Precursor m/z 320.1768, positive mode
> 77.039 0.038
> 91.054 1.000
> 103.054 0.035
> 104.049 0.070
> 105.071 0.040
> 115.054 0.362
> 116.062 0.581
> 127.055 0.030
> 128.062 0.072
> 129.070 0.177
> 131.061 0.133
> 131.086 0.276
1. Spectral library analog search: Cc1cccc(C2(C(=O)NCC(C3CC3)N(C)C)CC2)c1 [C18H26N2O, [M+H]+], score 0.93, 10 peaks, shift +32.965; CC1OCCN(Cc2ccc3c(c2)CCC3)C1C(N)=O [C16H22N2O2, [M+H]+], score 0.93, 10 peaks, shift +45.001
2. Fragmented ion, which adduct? [M+H]+
3. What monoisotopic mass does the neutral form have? 319.1685
4. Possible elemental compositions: C18H26NO2P (-1.9 ppm), C19H26ClNO (-2.4 ppm), C20H21N3O (+3.3 ppm), C12H22F5N3O (+3.8 ppm), C16H27ClFNO2 (-6.0 ppm); 21 CHNOPSFCl formulas within 10 ppm
5. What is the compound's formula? C20H21N3O
6. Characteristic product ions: 77.039 = phenyl
7. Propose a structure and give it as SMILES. Cc1cccc(C2(C(=O)N(C)Cc3nc4ccccc4[nH]3)CC2)c1
8. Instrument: Bruker timsTOF Pro 2
9. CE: 60 eV
10. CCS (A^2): 181.3
